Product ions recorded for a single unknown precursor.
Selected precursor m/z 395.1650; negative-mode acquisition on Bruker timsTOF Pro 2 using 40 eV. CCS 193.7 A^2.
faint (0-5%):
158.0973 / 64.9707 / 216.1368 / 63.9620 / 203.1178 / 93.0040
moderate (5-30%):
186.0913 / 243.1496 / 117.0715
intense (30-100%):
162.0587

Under [M+HCOO]-, neutral M equals 395.1650 - 44.9982 = 350.1668 Da.
formula_candidates=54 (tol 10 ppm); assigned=C18H26N2O3S; error=+1.1 ppm; rdbe=7
Breaking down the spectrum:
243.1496 C15H19N2O-, loss of C4H8O4S
186.0913 C12H12NO-, loss of C7H15NO4S
162.0587 C6H12NO2S-, loss of C13H15NO3
117.0715 C9H9-, loss of C10H18N2O5S
Which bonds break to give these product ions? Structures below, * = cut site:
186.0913 *C(=O)NC(C)c1cccc(C2CC2)c1
162.0587 *N1CC(C)S(=O)(=O)C(C)C1
117.0715 *c1cccc(C2CC2)c1
The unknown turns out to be N-[1-(3-cyclopropylphenyl)ethyl]-2,6-dimethyl-1,1-dioxo-1lambda6-thiomorpholine-4-carboxamide; its formula is C18H26N2O3S and its SMILES is CC(NC(=O)N1CC(C)S(=O)(=O)C(C)C1)c1cccc(C2CC2)c1.
Stereochemical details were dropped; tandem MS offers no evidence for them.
